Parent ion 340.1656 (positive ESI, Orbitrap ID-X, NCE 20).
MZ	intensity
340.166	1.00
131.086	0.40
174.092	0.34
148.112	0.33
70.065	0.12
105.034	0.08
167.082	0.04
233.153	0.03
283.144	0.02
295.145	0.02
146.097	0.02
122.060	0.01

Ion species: [M+H]+
Proposed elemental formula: C19H21N3O3
Give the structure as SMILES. NC(=O)COc1ccc(NC(=O)N2CCCC2c2ccccc2)cc1
